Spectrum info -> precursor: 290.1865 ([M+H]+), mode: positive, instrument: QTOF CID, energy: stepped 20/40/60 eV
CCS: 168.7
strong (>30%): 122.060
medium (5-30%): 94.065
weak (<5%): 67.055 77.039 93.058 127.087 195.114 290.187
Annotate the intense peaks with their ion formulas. 127.087 C6H11N2O+, 122.060 C7H8NO+, 94.065 C6H8N+
Calculated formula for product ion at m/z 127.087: C6H11N2O+
Neutral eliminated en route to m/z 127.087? C10H13NO
From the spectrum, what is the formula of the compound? C16H23N3O2
Notes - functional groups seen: amide; piperidine
Annotation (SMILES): Cc1ccc(C(=O)N2CCC(NC(=O)C3CC3)CC2)n1C
